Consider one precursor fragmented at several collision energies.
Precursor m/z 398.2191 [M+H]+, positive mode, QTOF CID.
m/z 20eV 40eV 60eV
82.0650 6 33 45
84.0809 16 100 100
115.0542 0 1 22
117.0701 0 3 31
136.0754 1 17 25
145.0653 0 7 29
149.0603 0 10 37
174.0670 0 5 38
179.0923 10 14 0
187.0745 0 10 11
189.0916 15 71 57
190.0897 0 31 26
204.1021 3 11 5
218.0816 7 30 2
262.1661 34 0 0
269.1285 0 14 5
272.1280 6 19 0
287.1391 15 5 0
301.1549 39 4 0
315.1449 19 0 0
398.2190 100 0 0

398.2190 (C21H28N5O3+) dominates at low energy and 84.0809 (C5H10N+) at high energy.
fragments	315.1449 C16H19N4O3+; 262.1661 C13H20N5O+; 218.0816 C12H12NO3+; 204.1021 C12H14NO2+; 189.0916 C12H13O2+; 187.0745 C12H11O2+; 179.0923 C8H11N4O+; 174.0670 C9H8N3O+
formula	C21H27N5O3
smiles	Cc1c(C(=O)N2CCCC2c2cccc3c2OCCO3)nnn1C1CCNCC1
